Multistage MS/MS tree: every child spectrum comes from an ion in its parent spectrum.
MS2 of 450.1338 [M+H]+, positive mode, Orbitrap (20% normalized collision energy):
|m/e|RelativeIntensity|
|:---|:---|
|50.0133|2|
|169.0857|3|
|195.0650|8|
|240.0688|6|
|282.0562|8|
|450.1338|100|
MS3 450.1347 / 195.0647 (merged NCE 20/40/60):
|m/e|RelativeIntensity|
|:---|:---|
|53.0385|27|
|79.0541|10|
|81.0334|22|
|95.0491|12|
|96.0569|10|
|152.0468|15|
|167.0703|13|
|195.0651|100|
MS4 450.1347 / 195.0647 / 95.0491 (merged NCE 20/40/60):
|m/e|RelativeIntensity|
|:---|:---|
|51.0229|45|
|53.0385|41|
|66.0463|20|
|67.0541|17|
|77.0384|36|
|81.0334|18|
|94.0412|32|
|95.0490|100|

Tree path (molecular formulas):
C25H21FNO6+, minus C15H10FNO2 gives C10H11O4+
Formula	C25H20FNO6
Smiles	COc1cc(C(=O)Nc2ccc3oc(-c4ccccc4F)cc(=O)c3c2)cc(OC)c1OC
